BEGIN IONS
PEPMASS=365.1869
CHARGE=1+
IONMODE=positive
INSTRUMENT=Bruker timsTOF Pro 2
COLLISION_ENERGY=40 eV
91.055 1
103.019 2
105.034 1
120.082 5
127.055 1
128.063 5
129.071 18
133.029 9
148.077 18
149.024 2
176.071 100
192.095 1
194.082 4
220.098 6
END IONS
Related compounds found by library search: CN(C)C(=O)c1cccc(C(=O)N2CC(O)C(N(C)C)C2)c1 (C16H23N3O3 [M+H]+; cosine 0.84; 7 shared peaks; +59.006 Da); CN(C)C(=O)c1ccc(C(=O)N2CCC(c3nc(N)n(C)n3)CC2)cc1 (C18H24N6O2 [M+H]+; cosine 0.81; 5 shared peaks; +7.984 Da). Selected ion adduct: [M+H]+. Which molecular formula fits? C22H24N2O3. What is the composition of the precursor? C22H25N2O3+. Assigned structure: CN(C)C(=O)c1cccc(C(=O)N2CCOC3(CCc4ccccc43)C2)c1.
